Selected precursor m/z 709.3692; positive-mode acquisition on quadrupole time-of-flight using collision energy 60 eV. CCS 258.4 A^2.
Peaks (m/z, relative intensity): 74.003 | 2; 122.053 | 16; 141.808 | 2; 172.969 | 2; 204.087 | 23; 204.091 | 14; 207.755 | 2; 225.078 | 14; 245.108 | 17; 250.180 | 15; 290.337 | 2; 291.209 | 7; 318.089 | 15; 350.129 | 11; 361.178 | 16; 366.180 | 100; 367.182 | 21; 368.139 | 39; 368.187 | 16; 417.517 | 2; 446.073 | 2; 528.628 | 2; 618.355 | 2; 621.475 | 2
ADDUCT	[2M+Na]+
PRECURSOR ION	C38H50N6NaO6+
FRAGMENTS	366.180 C19H25N3NaO3+
FORMULA	C19H25N3O3
GROUPS	amide; piperazine; furan
NAME	1-(2,5-dimethylfuran-3-carbonyl)-4-[1-(propan-2-yl)-1H-pyrrole-2-carbonyl]piperazine
SMILES	CC(C)n1cccc1C(=O)N1CCN(C(=O)c2cc(C)oc2C)CC1
